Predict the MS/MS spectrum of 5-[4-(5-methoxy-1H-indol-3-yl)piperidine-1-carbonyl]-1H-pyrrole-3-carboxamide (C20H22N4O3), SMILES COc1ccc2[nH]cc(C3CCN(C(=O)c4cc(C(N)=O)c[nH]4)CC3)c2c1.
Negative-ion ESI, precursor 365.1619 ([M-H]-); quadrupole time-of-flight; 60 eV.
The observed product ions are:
Abundant (30-100%): [157.0535 158.0613 [C10H8NO-] 214.1115 [C13H14N2O-]]
Less abundant (5-30%): [108.0332 [C5H4N2O-] 131.0380 144.0465 [C9H6NO-] 170.0615 [C11H8NO-] 185.0720 [C11H9N2O-]]
